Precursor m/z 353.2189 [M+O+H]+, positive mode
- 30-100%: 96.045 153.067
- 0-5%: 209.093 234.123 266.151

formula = C17H28N4O3
smiles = C1CCN(CC2CC(OC)CN2Cc2cn(C)c(=O)n(C)c2=O)C1
instrument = Bruker timsTOF Pro 2
collision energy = 40 eV
ccs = 182.0
